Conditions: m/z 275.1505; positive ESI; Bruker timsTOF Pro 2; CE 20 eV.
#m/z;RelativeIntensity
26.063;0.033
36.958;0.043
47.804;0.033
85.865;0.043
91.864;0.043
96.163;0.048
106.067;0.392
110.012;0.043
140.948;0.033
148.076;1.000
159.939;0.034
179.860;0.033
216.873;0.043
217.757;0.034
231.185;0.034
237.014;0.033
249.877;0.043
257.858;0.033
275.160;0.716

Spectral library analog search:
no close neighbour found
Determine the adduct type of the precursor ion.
[M+H]+
Possible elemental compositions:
C14H18N4O2 (+0.9 ppm), C11H19FN4O3 (-3.3 ppm), C12H23N2O3P (-5.1 ppm), C13H23ClN2O2 (-5.8 ppm), C8H20F2N4O4 (-7.4 ppm); 13 CHNOPSFCl formulas within 10 ppm
Which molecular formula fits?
C14H18N4O2
The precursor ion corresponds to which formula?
C14H19N4O2+
Label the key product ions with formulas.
148.076 C9H10NO+, 106.067 C7H8N+
Structural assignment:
CC(=O)Nc1ccc(CNc2nnc(C(C)C)o2)cc1
Identify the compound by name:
N-[4-({[5-(propan-2-yl)-1,3,4-oxadiazol-2-yl]amino}methyl)phenyl]acetamide
